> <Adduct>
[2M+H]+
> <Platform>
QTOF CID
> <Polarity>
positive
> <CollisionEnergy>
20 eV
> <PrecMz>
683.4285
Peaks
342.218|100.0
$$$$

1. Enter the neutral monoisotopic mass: 341.2103
2. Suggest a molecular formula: C20H27N3O2
3. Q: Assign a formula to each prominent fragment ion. 342.218 C20H28N3O2+
